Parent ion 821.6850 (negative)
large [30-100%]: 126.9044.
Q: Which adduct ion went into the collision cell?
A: [M+HCOO]-
Q: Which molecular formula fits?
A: C15H11I4NO4
Q: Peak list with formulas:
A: 126.9044 I-
Q: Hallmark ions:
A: 126.9044 = iodide
Q: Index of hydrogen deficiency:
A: 9
Q: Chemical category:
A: Amino acids, peptides, and analogues
Q: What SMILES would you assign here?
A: NC(Cc1cc(I)c(Oc2cc(I)c(O)c(I)c2)c(I)c1)C(=O)O
Q: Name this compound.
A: D-Thyroxine
Q: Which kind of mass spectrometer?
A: Orbitrap ID-X
Q: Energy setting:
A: NCE 60%
